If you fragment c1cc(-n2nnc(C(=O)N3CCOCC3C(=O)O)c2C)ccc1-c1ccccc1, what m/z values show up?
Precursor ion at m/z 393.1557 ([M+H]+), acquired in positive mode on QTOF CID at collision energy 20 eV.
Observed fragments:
Intense, 30-100%: 234.0919,252.1029,262.0982 [C16H12N3O+],280.1077,347.1511 [C20H19N4O2+],393.1566 [C21H21N4O4+] | Moderate, 5-30%: 86.0603 [C4H8NO+],194.0970,206.0977,208.1127,236.1079,319.1446,365.1500 | Faint, 0-5%: 234.1253,248.1075,291.1492
CCS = 199.4
